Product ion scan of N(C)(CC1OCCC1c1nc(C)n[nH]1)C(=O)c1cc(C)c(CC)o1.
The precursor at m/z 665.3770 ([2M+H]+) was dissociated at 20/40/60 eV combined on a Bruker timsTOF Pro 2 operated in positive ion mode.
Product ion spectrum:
[137.061, 0.050] (C8H9O2+); [164.082, 0.036] (C8H10N3O+); [166.098, 0.123] (C8H12N3O+); [195.124, 0.022] (C9H15N4O+); [223.120, 0.036] (C10H15N4O2+); [333.193, 1.000] (C17H25N4O3+)
CCS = 270.1
